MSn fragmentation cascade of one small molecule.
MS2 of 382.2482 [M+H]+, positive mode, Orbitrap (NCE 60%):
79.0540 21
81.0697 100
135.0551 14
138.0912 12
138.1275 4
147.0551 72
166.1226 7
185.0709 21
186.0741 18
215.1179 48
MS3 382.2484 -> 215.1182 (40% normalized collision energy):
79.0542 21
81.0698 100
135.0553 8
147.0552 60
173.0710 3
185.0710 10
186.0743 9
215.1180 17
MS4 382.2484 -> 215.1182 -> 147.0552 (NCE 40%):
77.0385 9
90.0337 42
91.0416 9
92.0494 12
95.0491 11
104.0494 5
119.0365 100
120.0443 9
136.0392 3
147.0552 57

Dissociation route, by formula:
C23H32N3O2+ -(C10H17NO)-> C13H15N2O+ -(C5H8)-> C8H7N2O+
FORMULA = C23H31N3O2
SMILES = C1CC2CC1N(c1ccc(NC(=O)C(=O)N3CCC(C)(C4CC4)CC3)cc1)C2
